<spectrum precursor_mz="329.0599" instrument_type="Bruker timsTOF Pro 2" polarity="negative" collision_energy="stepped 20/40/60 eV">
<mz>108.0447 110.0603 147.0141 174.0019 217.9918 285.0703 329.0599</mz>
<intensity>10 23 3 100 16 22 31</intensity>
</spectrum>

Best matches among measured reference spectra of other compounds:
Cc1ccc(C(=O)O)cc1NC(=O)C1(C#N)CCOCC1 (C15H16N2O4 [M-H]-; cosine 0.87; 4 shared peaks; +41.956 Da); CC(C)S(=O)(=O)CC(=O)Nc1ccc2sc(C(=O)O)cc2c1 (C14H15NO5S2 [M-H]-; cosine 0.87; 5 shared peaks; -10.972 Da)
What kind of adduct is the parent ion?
[M-H]-
So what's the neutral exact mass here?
330.0674
Deduce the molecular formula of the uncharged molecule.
C16H14N2O4S
Major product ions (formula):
285.0703 C15H13N2O2S-, 174.0019 C9H4NOS-, 110.0603 C6H8NO-
Top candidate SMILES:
C(=O)(Nc1ccc2sc(C(=O)O)cc2c1)C1(C#N)CCOCC1
